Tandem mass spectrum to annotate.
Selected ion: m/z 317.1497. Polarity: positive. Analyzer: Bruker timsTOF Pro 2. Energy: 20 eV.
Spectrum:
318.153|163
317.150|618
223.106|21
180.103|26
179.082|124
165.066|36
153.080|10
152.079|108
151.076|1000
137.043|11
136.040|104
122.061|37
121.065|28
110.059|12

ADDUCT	[M+H]+
PRECURSOR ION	C17H21N2O4+
FRAGMENTS	179.082 C9H11N2O2+, 165.066 C8H9N2O2+, 151.076 C9H11O2+, 136.040 C7H6NO2+
FORMULA	C17H20N2O4
GROUPS	amide; methoxy; benzene ring; pyridine
SMILES	Cn1ccc(C(=O)N(C)Cc2ccc(OC)cc2OC)cc1=O
